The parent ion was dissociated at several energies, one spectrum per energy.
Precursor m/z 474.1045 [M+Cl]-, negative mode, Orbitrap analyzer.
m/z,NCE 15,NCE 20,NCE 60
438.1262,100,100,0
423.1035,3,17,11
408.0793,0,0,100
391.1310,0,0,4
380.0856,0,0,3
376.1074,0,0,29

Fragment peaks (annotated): 438.1262 C26H20N3O2S-; 423.1035 C25H17N3O2S-. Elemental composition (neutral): C26H21N3O2S. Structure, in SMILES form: COc1ccc2cc(-c3nc(-c4ccc([S+](C)[O-])cc4)[nH]c3-c3ccncc3)ccc2c1.
